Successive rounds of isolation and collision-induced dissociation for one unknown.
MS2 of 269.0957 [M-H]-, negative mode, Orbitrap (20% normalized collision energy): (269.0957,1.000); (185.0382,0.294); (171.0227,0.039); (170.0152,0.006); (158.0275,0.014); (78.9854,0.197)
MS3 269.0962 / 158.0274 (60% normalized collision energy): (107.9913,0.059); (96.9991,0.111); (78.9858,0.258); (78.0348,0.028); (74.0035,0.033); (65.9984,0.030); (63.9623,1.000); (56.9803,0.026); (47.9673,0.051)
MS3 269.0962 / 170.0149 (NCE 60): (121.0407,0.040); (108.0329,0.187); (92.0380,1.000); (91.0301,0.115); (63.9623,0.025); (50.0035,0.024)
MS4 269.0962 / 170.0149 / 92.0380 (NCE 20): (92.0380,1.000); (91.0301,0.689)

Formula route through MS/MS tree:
C12H17N2O3S-, minus C6H9NO gives C6H8NO2S-
C12H17N2O3S-, minus C6H11O gives C6H6N2O2S-, minus CH2O2S gives C5H4N2-
Formula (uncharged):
C12H18N2O3S
Compound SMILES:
CS(=O)(=O)c1ccc(NCC2(O)CCCC2)nc1
